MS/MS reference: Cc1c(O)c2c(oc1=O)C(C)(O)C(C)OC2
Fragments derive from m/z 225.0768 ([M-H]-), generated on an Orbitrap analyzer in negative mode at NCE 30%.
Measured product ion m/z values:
strong (>30%): 137.060
medium (5-30%): 109.066 119.050 181.087 225.076
weak (<5%): 122.037 139.040 153.056 181.050
